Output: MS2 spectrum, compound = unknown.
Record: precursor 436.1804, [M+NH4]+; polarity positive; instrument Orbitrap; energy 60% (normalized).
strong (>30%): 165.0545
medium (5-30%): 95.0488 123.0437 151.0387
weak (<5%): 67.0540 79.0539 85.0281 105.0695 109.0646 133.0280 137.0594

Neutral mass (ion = [M+NH4]+): 436.1804 - 18.0338 = 418.1466 Da.
Only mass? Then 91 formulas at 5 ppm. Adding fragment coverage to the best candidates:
C23H28ClO3P +0.3 ppm, 100%
C15H18N10O5 +1.0 ppm, 100%
C18H26O11 -2.2 ppm, 99%
Candidate C18H26O11 preferred (-2.2 ppm, RDBE 6); candidates such as C15H18N10O5 achieve the same coverage only with more heteroatom kinds.
Reading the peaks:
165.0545 C9H9O3+, loss of C9H21NO8
151.0387 C8H7O3+, loss of C10H23NO8
123.0437 C7H7O2+, loss of C11H23NO9
95.0488 C6H7O+, loss of C12H23NO10
Each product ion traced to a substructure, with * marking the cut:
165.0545 *C1OC=C(C(=O)OC)C(*)C1=CC
123.0437 *C(=CC)C(*)CC(=O)OC
Annotated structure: oleoside dimethyl ester (C18H26O11), CC=C1C(OC2OC(CO)C(O)C(O)C2O)OC=C(C(=O)OC)C1CC(=O)OC
Classification: Prenol lipids / Terpene glycosides
Where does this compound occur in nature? Fraxinus excelsior, Ligustrum lucidum, Olea europaea, Jasminum polyanthum, among others
